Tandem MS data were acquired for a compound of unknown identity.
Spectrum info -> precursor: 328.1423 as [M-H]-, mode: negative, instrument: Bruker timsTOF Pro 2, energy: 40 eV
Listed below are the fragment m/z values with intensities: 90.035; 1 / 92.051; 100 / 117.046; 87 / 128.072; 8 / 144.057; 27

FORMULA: C16H19N5O3
SMILES: c1nn(-c2ccccc2)nc1C(=O)NCC1(C(N)=O)CCOCC1
NAME: N-[(4-carbamoyloxan-4-yl)methyl]-2-phenyl-2H-1,2,3-triazole-4-carboxamide
